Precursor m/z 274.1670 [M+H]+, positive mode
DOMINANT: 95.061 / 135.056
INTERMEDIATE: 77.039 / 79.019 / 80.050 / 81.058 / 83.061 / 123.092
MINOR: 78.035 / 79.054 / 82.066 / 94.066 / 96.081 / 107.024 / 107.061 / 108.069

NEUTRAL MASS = 273.1590
FORMULA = C14H19N5O
RDBE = 8
SMILES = c1(C(=O)NC(C)Cc2cnn(C)c2)cc2n(n1)CCC2
NAME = N-[1-(1-methyl-1H-pyrazol-4-yl)propan-2-yl]-4H,5H,6H-pyrrolo[1,2-b]pyrazole-2-carboxamide
INSTRUMENT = Bruker timsTOF Pro 2
COLLISION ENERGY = 60 eV
CCS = 168.1
